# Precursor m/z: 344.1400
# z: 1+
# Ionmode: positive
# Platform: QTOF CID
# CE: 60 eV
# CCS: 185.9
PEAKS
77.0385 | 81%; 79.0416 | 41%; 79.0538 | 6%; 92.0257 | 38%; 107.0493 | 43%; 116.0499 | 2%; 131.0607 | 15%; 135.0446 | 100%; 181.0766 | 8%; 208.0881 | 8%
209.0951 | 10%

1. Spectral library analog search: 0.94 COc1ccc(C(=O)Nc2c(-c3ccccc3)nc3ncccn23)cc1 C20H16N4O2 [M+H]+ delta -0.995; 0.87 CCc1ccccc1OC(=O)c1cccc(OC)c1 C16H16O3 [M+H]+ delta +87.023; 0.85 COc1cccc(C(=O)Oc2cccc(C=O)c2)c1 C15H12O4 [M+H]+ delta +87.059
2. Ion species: [M+H]+
3. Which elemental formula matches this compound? C21H17N3O2
4. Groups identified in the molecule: amide; methoxy; benzene ring; pyridine; imidazole
5. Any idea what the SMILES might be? COc1ccc(C(=O)Nc2c(-c3ccccc3)nc3ccccn23)cc1
6. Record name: 4-methoxy-N-{2-phenylimidazo[1,2-a]pyridin-3-yl}benzamide
